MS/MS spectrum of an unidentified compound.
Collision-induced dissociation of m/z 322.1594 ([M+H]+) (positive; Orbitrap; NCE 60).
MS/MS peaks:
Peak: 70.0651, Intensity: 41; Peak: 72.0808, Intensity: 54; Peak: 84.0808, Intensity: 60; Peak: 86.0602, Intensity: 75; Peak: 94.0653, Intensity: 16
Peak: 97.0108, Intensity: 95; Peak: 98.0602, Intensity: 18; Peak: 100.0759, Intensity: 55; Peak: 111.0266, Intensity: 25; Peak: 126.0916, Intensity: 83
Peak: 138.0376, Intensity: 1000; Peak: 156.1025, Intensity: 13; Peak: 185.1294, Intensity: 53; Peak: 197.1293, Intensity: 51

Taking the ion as [M+H]+, the neutral mass is 322.1594 - 1.0073 = 321.1521 Da.
Mass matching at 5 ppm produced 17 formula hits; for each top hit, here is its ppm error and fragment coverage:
C13H24FN3O3S -0.4 ppm, 100%
C14H28NO3PS -2.0 ppm, 94%
C16H23N3O2S +3.2 ppm, 100%
Equal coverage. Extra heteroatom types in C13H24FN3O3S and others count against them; C16H23N3O2S stands (+3.2 ppm, RDBE 7).
Here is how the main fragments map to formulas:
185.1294 C9H17N2O2+, loss of C7H7NS
138.0376 C7H8NS+, loss of C9H16N2O2
126.0916 C7H12NO+, loss of C9H12N2OS
100.0759 C5H10NO+, loss of C11H14N2OS; methylene-morpholinium
86.0602 C4H8NO+, loss of C12H16N2OS
84.0808 C5H10N+, loss of C11H14N2O2S
72.0808 C4H10N+, loss of C12H14N2O2S
Solution: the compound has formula C16H23N3O2S and SMILES O=C(C1CN(Cc2nc3c(s2)CCC3)CCO1)N1CCCC1.
